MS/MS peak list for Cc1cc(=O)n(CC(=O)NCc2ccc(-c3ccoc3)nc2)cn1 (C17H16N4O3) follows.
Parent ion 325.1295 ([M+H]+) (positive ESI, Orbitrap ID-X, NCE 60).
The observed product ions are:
# Strong (over 30%)
55.0176 [C3H3O+], 158.0596 [C10H8NO+]
# Medium (5 to 30%)
103.0538, 123.0549 [C6H7N2O+], 130.0647 [C9H8N+], 131.0487, 141.0655, 151.0498 [C7H7N2O2+]
